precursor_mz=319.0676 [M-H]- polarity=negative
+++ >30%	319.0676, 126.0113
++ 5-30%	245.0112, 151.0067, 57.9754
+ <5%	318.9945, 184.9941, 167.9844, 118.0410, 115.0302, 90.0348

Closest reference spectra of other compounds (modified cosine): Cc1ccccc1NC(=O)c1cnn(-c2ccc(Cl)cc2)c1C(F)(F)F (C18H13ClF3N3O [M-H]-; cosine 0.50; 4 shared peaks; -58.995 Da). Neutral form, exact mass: 320.0750. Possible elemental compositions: C14H10F6N2 (+0.2 ppm), C16H17ClN2OS (-0.4 ppm), C12H7F3N8 (+0.9 ppm), C12H20Cl2F2O3 (-2.7 ppm), C17H18ClO2P (+4.9 ppm); 34 CHNOPSFCl formulas within 5 ppm. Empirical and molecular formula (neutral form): C16H17ClN2OS. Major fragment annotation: 184.9941 C7H6ClN2S-, 126.0113 C6H5ClN-, 57.9754 CNS-. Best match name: 1-(3-chlorophenyl)-3-[2-(4-methoxyphenyl)ethyl]thiourea. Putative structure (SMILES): COc1ccc(CCNC(=S)Nc2cccc(Cl)c2)cc1. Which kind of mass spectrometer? Orbitrap ID-X, MSn scans merged into one pseudo-MS2. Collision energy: merged NCE 15/20/30/40/60.
